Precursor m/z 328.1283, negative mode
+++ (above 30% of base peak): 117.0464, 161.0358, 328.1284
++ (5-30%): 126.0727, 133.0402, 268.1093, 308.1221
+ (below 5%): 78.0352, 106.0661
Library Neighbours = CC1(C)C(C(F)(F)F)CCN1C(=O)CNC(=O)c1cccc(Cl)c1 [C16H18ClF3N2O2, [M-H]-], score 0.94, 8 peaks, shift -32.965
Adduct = [M-H]-
Neutral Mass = 329.1351
Formula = C15H18F3N3O2
Precursor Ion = C15H17F3N3O2-
Rdbe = 7
Smiles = CC1(C)C(C(F)(F)F)CCN1C(=O)CNC(=O)c1cccnc1
Instrument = Bruker timsTOF Pro 2
Collision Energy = stepped 20/40/60 eV
Ccs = 173.6
